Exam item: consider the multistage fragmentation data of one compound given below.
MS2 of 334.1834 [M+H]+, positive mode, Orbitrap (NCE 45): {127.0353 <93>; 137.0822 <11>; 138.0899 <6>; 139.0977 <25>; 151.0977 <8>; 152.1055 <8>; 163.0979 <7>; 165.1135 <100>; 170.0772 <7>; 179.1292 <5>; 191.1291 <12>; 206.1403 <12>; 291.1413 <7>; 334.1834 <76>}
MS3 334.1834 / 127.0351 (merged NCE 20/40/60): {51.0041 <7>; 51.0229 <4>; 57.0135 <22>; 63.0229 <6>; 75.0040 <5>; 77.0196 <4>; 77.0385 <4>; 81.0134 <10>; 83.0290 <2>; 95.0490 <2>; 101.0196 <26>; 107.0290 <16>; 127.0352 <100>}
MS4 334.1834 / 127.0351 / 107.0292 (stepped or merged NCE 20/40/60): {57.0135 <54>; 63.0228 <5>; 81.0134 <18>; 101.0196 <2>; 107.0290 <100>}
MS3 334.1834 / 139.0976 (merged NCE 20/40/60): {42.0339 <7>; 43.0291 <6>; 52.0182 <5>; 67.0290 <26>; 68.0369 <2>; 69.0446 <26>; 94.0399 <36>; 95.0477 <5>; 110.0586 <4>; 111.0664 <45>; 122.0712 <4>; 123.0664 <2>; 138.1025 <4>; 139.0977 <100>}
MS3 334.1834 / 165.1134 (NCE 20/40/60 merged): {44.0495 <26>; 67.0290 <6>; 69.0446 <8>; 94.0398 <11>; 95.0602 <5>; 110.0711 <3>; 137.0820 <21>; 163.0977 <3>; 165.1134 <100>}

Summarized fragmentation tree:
C17H22F2N5+, minus C10H17N5 gives C7H5F2+, minus FH gives C7H4F+
C17H22F2N5+, minus C11H11F2N gives C6H11N4+
C17H22F2N5+, minus C9H9F2N gives C8H13N4+
1. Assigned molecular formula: C17H21F2N5
2. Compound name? 4-{4-[(2,4-difluorophenyl)methyl]piperazin-1-yl}-N-ethylpyrimidin-2-amine
3. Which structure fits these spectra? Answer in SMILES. CCNc1nccc(N2CCN(Cc3ccc(F)cc3F)CC2)n1
